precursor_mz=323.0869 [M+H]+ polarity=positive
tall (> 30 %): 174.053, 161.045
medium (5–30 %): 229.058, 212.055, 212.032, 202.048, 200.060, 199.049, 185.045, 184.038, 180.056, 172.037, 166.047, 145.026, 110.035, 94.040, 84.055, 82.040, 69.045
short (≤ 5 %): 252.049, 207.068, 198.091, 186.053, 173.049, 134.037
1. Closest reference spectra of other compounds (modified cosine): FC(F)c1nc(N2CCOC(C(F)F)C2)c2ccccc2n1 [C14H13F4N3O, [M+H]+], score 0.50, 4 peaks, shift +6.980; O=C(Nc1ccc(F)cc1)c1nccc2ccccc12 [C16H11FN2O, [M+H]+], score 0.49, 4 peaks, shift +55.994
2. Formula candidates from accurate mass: C13H9F3N6O (+2.0 ppm), C14H17ClF2O4 (+4.0 ppm), C13H19ClO7 (-7.2 ppm), C12H19FN2O3S2 (-7.7 ppm); 87 CHNOPSFCl formulas within 10 ppm
3. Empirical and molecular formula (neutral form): C13H9F3N6O
4. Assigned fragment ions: 185.045 C9H5N4O+; 110.035 C4H4N3O+; 94.040 C4H4N3+; 84.055 C3H6N3+; 82.040 C3H4N3+; 69.045 C3H5N2+
5. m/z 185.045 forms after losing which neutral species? C4H5F3N2
6. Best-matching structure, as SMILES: O=C(Nc1cc[nH]n1)c1cn(-c2cccc(C(F)(F)F)c2)nn1
7. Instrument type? Bruker timsTOF Pro 2
8. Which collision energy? 40 eV
9. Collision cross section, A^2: 176.8
